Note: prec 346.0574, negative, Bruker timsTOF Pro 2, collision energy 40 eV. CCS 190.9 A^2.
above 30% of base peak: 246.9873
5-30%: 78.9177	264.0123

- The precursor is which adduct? [M-H]-
- Determine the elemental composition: C16H18BrN3O
- Major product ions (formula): 264.0123 C11H11BrN3-, 246.9873 C11H8BrN2-, 78.9177 Br-
- Is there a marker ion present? 78.9177 = bromide
- Name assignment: N-{1-[4-(4-bromophenyl)-1H-imidazol-2-yl]ethyl}pent-4-enamide
- Structure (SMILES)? C=CCCC(=O)NC(C)c1nc(-c2ccc(Br)cc2)c[nH]1
